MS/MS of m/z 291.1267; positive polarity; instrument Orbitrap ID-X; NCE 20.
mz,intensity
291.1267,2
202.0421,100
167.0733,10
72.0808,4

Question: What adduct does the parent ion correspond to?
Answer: [M+H]+
Question: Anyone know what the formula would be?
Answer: C16H19ClN2O
Question: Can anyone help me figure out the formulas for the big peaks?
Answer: 202.0421 C12H9ClN+; 167.0733 C12H9N+; 72.0808 C4H10N+
Question: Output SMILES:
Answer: CN(C)CCOC(c1ccc(Cl)cc1)c1ccccn1
Question: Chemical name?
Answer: carbinoxamine
